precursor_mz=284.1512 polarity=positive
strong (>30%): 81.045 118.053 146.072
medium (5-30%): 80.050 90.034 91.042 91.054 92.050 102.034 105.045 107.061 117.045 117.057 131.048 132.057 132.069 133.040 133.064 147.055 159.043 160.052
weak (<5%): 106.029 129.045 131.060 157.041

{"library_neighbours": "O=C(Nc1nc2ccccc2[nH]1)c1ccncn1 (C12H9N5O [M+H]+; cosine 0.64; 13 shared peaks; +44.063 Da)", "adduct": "[M+H]+", "formula": "C15H17N5O", "fragments": "160.052 C8H6N3O+; 146.072 C8H8N3+; 132.057 C7H6N3+; 118.053 C7H6N2+; 81.045 C4H5N2+", "smiles": "CC(C)n1cc2cc(NC(=O)Cn3cccn3)ccc2n1", "name": "N-[2-(propan-2-yl)-2H-indazol-5-yl]-2-(1H-pyrazol-1-yl)acetamide", "instrument": "Bruker timsTOF Pro 2", "collision_energy": "60 eV", "ccs": "172.1"}
